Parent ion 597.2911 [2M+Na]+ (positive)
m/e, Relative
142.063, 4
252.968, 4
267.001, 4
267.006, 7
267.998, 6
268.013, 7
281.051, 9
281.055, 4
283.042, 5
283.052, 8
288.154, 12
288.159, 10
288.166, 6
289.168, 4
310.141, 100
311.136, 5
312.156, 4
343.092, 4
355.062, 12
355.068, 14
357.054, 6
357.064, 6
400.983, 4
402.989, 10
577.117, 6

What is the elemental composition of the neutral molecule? C17H21NO3. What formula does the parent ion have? C34H42N2NaO6+. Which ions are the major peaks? 310.141 C17H21NNaO3+, 142.063 C8H9NNa+. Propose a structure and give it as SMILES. CCN(C(=O)c1ccoc1)C(C)Cc1ccc(OC)cc1. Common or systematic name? N-ethyl-N-[1-(4-methoxyphenyl)propan-2-yl]furan-3-carboxamide. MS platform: Bruker timsTOF Pro 2. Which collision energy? 20/40/60 eV combined. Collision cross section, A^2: 227.6.
